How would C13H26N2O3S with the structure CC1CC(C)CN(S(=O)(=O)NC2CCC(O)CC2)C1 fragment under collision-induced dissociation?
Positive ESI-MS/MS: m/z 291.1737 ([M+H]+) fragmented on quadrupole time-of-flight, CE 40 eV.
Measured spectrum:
faint (below 5%): 84.0809 [C5H10N+], 70.0654 [C4H8N+]. moderate (5-30%): 193.1010 [C7H17N2O2S+], 176.0747 [C7H14NO2S+], 114.1274 [C7H16N+], 97.1017 [C7H13+], 83.0860 [C6H11+], 79.0546 [C6H7+]. intense (above 30% of base peak): 112.1127 [C7H14N+], 109.0070, 98.0969 [C6H12N+], 81.0705 [C6H9+].
